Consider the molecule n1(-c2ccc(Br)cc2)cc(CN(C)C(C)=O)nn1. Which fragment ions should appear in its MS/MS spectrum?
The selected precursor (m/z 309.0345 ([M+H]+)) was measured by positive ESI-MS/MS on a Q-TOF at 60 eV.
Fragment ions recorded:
strong (>30%): 102.0472 128.0501 129.0580
medium (5-30%): 78.0473 101.0394 103.0422 154.9498
weak (<5%): 75.0242 76.0322 77.0386 207.9753
